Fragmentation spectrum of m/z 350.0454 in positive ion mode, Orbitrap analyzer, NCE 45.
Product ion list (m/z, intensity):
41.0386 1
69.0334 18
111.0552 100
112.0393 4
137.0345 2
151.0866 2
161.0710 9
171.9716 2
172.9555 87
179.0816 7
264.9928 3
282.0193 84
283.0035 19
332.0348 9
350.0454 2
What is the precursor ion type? [M+H]+
Empirical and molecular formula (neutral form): C16H13Cl2N3O2
Inferred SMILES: O=C(Nc1ccnc(NC(=O)C2CC2)c1)c1c(Cl)cccc1Cl
